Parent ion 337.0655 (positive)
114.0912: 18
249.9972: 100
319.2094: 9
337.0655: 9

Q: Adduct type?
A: [M+H]+
Q: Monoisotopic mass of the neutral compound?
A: 336.0586
Q: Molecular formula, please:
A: C14H17BrN4O
Q: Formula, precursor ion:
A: C14H18BrN4O+
Q: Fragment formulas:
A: 249.9972 C10H9BrN3+, 114.0912 C6H12NO+
Q: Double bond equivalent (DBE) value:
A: 8
Q: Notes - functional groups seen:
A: tertiary amine; benzene ring; morpholine; pyrimidine; aryl bromide
Q: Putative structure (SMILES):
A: Brc1ccc2nc(NCCN3CCOCC3)ncc2c1
Q: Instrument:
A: Orbitrap ID-X
Q: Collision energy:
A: 30% (normalized)
